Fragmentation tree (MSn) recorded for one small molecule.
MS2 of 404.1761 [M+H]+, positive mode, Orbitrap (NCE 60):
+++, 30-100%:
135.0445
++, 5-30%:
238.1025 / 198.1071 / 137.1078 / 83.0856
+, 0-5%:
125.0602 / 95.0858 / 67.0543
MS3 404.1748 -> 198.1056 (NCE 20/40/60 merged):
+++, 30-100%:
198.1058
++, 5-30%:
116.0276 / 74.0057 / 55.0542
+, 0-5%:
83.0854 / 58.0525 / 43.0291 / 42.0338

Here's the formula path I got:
C19H26N5O3S+ -(C10H10N2O3)-> C9H16N3S+
FORMULA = C19H25N5O3S
SMILES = COc1ccc(C(=O)NNC(=O)CSc2nnc(C3CCCCC3)n2C)cc1
